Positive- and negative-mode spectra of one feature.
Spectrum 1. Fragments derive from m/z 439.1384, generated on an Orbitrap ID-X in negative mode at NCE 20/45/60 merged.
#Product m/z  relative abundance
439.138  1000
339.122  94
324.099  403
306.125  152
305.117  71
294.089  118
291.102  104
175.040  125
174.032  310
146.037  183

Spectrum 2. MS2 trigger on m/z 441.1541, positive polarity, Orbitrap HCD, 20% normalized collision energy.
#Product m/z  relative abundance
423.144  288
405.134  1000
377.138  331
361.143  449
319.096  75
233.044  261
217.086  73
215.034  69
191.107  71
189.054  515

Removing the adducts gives 440.1457 from 439.1384 as [M-H]-; 440.1468 from 441.1541 as [M+H]+.
formula: C24H24O8
fragments: from the [M-H]- precursor, 324.099 C19H16O5-, 306.125 C20H18O3-, 175.040 C10H7O3-, 174.032 C10H6O3-, 146.037 C9H6O2-
class: Depsides and depsidones
smiles: CC=C(C)c1cc(OC)c(C)c2c1Oc1c(CO)c(O)cc(C(C)=CC(=O)O)c1C(=O)O2
name: Auranticin A
reported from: Pycnidiophora aurantiaca
